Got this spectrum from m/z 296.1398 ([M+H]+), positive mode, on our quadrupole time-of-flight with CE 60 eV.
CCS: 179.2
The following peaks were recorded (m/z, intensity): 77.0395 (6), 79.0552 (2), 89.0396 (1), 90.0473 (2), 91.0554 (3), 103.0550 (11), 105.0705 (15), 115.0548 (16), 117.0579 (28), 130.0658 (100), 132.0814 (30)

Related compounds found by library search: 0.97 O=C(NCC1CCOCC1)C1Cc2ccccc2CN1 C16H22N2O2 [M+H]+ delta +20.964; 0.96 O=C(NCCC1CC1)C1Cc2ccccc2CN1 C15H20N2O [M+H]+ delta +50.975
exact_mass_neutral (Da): 295.1321
Which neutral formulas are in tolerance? C17H17N3O2 (+1.5 ppm), C9H18F5N3O2 (+2.1 ppm), C9H21N5O4S (+3.7 ppm), C11H19F2N3O4 (-6.2 ppm), C15H16F3N3 (+9.8 ppm); 24 CHNOPSFCl formulas within 10 ppm
Proposed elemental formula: C17H17N3O2
Structural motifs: amide, secondary amine, benzene ring
Report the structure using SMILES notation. NC(=O)c1ccc(NC(=O)C2Cc3ccccc3CN2)cc1
